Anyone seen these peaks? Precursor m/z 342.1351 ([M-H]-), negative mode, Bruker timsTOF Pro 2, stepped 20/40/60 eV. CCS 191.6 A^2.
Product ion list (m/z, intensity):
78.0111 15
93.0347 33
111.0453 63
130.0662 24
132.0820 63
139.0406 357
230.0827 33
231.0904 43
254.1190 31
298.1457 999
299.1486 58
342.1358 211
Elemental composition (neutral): C19H21NO5
Which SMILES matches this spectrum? CCc1oc(C(=O)N2CC(C)OCC2c2ccccc2)cc1C(=O)O
